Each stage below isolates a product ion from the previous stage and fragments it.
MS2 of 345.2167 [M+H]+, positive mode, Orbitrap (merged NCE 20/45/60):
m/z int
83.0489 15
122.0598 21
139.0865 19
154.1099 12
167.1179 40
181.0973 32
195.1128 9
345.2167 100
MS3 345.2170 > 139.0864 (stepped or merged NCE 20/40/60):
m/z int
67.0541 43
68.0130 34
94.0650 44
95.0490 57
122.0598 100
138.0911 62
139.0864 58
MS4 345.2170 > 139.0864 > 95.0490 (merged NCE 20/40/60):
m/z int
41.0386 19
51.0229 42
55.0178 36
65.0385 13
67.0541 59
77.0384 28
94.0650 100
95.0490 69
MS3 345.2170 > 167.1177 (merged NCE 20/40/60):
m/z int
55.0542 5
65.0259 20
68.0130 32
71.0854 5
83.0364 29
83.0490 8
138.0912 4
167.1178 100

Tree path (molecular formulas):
C20H29N2O3+ -(C13H18O2)-> C7H11N2O+ -(CH4N2)-> C6H7O+
C20H29N2O3+ -(C11H14O2)-> C9H15N2O+
1. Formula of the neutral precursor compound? C20H28N2O3
2. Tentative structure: Cc1ccc(C(C)C)c(OCC(=O)NN=C2CC(=O)CC(C)(C)C2)c1
